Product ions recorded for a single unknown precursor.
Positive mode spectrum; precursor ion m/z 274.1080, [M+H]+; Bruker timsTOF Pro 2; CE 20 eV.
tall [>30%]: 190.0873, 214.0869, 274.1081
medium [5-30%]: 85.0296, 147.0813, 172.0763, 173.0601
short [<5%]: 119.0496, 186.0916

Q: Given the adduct [M+H]+, what is the neutral mass? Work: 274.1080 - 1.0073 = 273.1007 Da.
Accurate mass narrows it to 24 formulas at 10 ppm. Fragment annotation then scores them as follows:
C15H15NO4 +2.3 ppm, 100%
C9H16N5O3P +6.0 ppm, 100%
C8H12FN7O3 +7.9 ppm, 100%
Tie-break: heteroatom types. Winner C15H15NO4 (+2.3 ppm, RDBE 9); runner-up C9H16N5O3P needs more element kinds.
Annotated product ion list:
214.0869 C13H12NO2+, loss of C2H4O2
190.0873 C11H12NO2+, loss of C4H4O2
186.0916 C12H12NO+, loss of C3H4O3
173.0601 C11H9O2+, loss of C4H7NO2
172.0763 C11H10NO+, loss of C4H6O3
147.0813 C10H11O+, loss of C5H5NO3
85.0296 C4H5O2+, loss of C11H11NO2
For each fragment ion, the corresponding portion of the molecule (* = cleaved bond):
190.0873 *NC(=O)c1coc2ccc(CC)cc12
173.0601 *C(=O)c1coc2ccc(CC)cc12
147.0813 *c1coc2ccc(CC)cc12
85.0296 *C1COC(=O)C1
So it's CCc1ccc2occ(C(=O)NC3COC(=O)C3)c2c1, which fits C15H15NO4.
